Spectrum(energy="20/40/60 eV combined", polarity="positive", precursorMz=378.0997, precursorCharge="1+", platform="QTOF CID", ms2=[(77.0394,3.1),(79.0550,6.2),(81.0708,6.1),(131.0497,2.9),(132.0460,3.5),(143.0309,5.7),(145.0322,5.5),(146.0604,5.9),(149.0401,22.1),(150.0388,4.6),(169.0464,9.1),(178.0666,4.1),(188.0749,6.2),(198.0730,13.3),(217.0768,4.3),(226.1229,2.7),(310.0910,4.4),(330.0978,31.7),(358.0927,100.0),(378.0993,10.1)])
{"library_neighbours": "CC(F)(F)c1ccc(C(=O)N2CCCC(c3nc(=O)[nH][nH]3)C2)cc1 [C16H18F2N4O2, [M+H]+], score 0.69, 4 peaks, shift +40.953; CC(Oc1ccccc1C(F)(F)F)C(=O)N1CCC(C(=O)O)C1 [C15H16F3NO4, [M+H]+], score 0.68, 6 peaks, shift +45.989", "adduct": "[M+H]+", "formula": "C16H18F3NO4S", "neutral_losses": "FH (hydrogen fluoride) to 358.0927", "smiles": "CC(Oc1ccccc1C(F)(F)F)C(=O)N1CC(C2CS(=O)(=O)C2)C1"}
